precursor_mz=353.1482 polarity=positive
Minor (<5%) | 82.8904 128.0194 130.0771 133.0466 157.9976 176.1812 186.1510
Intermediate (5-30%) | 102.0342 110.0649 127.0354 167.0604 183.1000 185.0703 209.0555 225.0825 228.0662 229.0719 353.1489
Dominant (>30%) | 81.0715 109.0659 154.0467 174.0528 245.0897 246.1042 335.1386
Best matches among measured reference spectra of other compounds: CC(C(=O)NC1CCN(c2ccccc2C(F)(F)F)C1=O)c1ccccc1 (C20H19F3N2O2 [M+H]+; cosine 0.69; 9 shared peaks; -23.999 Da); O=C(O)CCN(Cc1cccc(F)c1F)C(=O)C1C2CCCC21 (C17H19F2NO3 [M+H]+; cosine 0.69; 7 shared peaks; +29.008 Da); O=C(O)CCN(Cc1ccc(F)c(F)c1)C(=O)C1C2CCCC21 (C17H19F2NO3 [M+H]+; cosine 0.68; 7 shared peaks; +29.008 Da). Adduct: [M+H-H2O]+. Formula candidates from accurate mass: C17H26ClF3O3 (-2.1 ppm), C9H23F4N6O3P (+2.6 ppm), C18H21F3N2O3 (+2.9 ppm); 85 CHNOPSFCl formulas within 10 ppm. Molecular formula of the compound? C18H21F3N2O3. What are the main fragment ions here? 335.1386 C18H18F3N2O+; 245.0897 C11H12F3N2O+; 229.0719 C11H10F3NO+; 185.0703 C11H9N2O+; 174.0528 C8H7F3N+; 154.0467 C8H6F2N+; 127.0354 C7H5F2+; 81.0715 C6H9+. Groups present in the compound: amide, lactam, alcohol, benzene ring, trifluoromethyl. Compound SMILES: O=C(CC1(O)CCCC1)NC1CCN(c2ccccc2C(F)(F)F)C1=O. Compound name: 2-(1-hydroxycyclopentyl)-N-{2-oxo-1-[2-(trifluoromethyl)phenyl]pyrrolidin-3-yl}acetamide. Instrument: Bruker timsTOF Pro 2. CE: stepped 20/40/60 eV. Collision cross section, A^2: 181.8.
